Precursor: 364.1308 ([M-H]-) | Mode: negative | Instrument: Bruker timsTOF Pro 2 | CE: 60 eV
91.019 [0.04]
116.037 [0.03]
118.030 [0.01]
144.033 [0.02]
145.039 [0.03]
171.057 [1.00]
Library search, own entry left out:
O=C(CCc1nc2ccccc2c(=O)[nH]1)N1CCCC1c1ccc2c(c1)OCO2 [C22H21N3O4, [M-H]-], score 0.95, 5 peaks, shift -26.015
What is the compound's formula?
C20H19N3O4
Detected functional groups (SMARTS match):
amide, benzene ring, pyrimidine
Q: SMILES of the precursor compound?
CN(Cc1ccc2c(c1)OCO2)C(=O)CCc1nc2ccccc2c(=O)[nH]1
